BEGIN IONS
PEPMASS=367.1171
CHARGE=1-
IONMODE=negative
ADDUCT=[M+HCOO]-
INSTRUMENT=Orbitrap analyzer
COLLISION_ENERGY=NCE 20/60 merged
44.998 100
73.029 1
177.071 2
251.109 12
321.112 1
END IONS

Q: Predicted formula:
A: C15H18F4O3
Q: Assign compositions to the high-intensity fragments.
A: 251.109 C14H16FO3-
Q: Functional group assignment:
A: alcohol; benzene ring; trifluoromethyl; aryl fluoride
Q: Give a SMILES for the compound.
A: CC(C)(CC(O)(CO)C(F)(F)F)c1cc(F)cc2c1OCC2
